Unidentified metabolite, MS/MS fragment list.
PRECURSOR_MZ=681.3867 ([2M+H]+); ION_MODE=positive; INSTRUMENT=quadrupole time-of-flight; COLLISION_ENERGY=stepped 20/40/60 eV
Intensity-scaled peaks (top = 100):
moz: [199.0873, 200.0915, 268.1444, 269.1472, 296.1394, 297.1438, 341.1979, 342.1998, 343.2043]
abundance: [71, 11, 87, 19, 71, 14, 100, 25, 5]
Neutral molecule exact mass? 340.1899. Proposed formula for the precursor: C38H49N8O4+. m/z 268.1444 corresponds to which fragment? C16H18N3O+. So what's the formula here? C19H24N4O2. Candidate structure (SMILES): Cc1cccc(-c2nc(C(=O)N3CCCC3C(=O)N(C)C)c(C)[nH]2)c1.
